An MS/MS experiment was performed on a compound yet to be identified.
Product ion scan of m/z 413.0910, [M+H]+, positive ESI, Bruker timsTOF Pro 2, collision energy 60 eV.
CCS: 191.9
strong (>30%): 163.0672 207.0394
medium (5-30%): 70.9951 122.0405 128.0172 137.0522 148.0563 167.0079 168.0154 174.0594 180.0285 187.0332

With [M+H]+ as the ion type, we get M = 413.0910 - 1.0073 = 412.0837.
formula_candidates=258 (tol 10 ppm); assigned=C20H17FN4OS2; error=+2.3 ppm; rdbe=14
Product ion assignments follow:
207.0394 C10H8FN2S+, loss of C10H10N2OS
122.0405 C7H5FN+, loss of C13H13N3OS2
Give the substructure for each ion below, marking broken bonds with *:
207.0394 *Cc1csc(N(*)c2ccccc2F)n1
The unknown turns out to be N-(4-{[(3-cyano-4,6-dimethylpyridin-2-yl)sulfanyl]methyl}-1,3-thiazol-2-yl)-N-(2-fluorophenyl)acetamide; its formula is C20H17FN4OS2 and its SMILES is c1(C)cc(C)c(C#N)c(SCc2csc(N(C(C)=O)c3ccccc3F)n2)n1.
